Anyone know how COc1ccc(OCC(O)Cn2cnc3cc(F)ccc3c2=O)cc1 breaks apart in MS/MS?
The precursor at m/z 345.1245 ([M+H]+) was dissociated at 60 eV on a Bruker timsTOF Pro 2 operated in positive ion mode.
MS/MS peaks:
|| M/Z || rel_int [%] ||
|| 77.039 || 19 ||
|| 110.040 || 20 ||
|| 122.041 || 19 ||
|| 138.035 || 33 ||
|| 147.036 || 22 ||
|| 148.020 || 35 ||
|| 150.036 || 52 ||
|| 165.047 || 100 ||
CCS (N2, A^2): 175.2
